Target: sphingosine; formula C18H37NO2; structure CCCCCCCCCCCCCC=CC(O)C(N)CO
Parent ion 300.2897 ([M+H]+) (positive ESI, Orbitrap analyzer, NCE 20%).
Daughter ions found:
# high, >30%
282.2796
# mid, 5-30%
56.0496, 95.0856, 252.2689, 264.2691
# low, <5%
57.0700, 69.0699, 71.0856, 81.0699, 83.0855, 97.1012, 121.1013
